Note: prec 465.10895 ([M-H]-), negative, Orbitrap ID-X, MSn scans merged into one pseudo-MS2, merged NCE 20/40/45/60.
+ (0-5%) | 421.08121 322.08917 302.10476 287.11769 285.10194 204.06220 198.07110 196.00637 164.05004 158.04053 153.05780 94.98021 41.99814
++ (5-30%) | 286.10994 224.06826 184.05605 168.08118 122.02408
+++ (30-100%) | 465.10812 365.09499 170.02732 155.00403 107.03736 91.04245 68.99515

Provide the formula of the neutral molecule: C22H21F3N2O4S
What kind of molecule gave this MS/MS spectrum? Benzene and substituted derivatives / Anilides
Identity: Esaxerenone
Best-matching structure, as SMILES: Cc1c(C(=O)Nc2ccc(S(C)(=O)=O)cc2)cn(CCO)c1-c1ccccc1C(F)(F)F
